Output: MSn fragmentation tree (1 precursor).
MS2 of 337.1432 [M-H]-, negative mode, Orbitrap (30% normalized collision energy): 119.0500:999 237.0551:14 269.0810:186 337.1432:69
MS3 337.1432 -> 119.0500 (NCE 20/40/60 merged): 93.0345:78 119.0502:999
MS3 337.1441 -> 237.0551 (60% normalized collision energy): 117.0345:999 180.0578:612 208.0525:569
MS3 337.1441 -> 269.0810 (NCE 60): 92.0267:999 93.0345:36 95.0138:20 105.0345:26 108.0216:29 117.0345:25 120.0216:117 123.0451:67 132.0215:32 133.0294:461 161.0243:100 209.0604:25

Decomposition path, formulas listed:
C21H21O4- -(C13H14O3)-> C8H7O-
C21H21O4- -(C6H12O)-> C15H9O3-
C21H21O4- -(C5H8)-> C16H13O4-
1. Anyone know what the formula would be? C21H22O4
2. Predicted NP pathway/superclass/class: Shikimates and Phenylpropanoids / Flavonoids
3. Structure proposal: COc1cc2c(cc1CC=C(C)C)C(=O)CC(c1ccc(O)cc1)O2
4. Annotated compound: Bavachinin
